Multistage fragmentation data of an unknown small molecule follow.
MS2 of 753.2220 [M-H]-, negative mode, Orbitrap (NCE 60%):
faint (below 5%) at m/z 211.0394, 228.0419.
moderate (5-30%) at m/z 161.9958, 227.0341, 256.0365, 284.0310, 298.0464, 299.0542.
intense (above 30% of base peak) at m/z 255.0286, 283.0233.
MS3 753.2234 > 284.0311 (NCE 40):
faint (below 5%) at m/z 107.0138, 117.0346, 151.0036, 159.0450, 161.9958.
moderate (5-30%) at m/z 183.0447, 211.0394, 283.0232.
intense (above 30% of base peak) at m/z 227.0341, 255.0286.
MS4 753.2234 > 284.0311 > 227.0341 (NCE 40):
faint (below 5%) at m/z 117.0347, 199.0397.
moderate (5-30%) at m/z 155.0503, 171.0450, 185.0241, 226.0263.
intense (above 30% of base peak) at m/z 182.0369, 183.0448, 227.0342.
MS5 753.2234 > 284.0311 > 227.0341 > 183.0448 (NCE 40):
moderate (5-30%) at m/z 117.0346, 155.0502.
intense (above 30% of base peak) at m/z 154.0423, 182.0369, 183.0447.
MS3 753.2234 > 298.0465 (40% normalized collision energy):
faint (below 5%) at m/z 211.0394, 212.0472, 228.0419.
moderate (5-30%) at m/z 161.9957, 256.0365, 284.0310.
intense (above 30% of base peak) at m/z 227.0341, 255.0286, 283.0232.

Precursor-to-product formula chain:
C34H41O19- -(C19H33O13)-> C15H8O6-
C34H41O19- -(C18H31O13)-> C16H10O6-
Question: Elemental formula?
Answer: C34H42O19
Question: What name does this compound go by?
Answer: Catharticin
Question: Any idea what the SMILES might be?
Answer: COc1cc(O)c2c(=O)c(OC3OC(COC4OC(C)C(O)C(OC5OC(C)C(O)C(O)C5O)C4O)C(O)C(O)C3O)c(-c3ccc(O)cc3)oc2c1
Question: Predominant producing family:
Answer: Rhamnaceae
